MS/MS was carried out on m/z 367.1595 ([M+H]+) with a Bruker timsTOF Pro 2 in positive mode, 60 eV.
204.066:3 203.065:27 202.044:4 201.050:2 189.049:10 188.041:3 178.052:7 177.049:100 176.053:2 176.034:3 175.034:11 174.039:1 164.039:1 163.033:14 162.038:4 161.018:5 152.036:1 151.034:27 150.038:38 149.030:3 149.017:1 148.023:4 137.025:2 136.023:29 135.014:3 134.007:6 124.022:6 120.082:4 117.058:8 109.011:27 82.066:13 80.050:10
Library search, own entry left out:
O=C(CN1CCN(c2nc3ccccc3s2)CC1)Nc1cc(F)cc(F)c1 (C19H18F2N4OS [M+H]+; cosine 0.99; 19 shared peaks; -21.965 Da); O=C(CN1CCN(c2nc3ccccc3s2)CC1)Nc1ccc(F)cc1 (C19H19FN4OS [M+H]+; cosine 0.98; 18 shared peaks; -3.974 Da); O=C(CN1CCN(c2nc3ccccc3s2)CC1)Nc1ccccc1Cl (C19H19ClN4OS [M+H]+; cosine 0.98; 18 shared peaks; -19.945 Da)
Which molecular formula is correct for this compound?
C20H22N4OS
Interpreted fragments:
203.065 C11H11N2S+; 177.049 C9H9N2S+; 175.034 C9H7N2S+; 163.033 C8H7N2S+; 151.034 C7H7N2S+; 136.023 C7H6NS+; 82.066 C5H8N+; 80.050 C5H6N+
Which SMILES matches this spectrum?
Cc1ccccc1NC(=O)CN1CCN(c2nc3ccccc3s2)CC1
Assigned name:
2-[4-(1,3-benzothiazol-2-yl)piperazin-1-yl]-N-(2-methylphenyl)acetamide
